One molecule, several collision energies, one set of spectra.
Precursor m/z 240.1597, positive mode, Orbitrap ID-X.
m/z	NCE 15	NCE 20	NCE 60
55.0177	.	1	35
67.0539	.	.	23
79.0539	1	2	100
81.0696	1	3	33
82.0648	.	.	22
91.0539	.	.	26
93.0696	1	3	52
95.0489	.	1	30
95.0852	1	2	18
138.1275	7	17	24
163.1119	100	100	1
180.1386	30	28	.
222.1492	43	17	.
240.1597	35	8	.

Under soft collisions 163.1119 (C11H15O+) leads; under hard collisions 79.0539 (C6H7+) leads.
{"adduct": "[M+H]+", "fragments": "222.1492 C13H20NO2+, 180.1386 C11H18NO+, 163.1119 C11H15O+, 138.1275 C9H16N+, 95.0852 C7H11+, 95.0489 C6H7O+, 93.0696 C7H9+, 91.0539 C7H7+", "formula": "C13H21NO3", "class": "Carboxylic acids and derivatives / Amino acids, peptides, and analogues", "name": "(5E,7E)-3-acetamidoundeca-5,7-dienoic acid", "smiles": "CCCC=CC=CCC(CC(=O)O)NC(C)=O"}
